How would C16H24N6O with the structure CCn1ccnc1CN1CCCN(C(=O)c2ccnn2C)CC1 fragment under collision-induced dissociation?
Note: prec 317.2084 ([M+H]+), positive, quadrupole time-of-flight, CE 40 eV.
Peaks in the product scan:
# Peak m/z;relative abundance
109.076;100
178.098;68
81.045;20
109.040;16
221.141;5
166.098;5
Collision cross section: 173.7
